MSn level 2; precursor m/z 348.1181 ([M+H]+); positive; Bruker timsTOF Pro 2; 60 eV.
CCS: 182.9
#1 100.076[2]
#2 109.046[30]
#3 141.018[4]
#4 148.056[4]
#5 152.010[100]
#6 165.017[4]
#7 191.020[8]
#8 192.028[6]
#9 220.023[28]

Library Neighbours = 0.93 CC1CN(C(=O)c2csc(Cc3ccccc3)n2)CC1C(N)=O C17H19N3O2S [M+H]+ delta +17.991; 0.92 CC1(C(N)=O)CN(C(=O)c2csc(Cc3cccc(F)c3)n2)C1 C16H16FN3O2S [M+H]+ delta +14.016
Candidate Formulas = C17H18FN3O2S (+1.3 ppm), C10H22ClN3O8 (+3.7 ppm), C16H23ClFNO2S (-4.0 ppm), C17H15F2N3O3 (+7.7 ppm), C15H26NO2PS2 (-9.9 ppm); 80 CHNOPSFCl formulas within 10 ppm
Formula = C17H18FN3O2S
Fragments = 220.023 C11H7FNOS+; 192.028 C10H7FNS+; 191.020 C10H6FNS+; 109.046 C7H6F+
Diagnostic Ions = 109.046 = fluorobenzyl
Groups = amide; benzene ring; thiazole; aryl fluoride
Smiles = c1(Cc2cccc(F)c2)nc(C(=O)N2CC(C(=O)NCC)C2)cs1
